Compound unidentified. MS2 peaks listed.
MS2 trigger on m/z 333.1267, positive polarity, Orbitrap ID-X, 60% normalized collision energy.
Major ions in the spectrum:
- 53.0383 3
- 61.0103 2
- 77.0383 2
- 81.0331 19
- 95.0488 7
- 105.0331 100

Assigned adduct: [M+H]+. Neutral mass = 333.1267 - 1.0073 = 332.1194 Da.
formula_candidates=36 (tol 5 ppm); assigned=C17H20N2O3S; error=-0.1 ppm; rdbe=9
Given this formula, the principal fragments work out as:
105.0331 C7H5O+, loss of C10H16N2O2S; benzoyl
81.0331 C5H5O+, loss of C12H16N2O2S
Cleaved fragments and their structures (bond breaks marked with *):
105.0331 *C(=O)c1ccccc1
81.0331 *Cc1ccco1
Formula C17H20N2O3S - structure C(=O)(NC(CCSC)C(=O)NCc1ccco1)c1ccccc1.
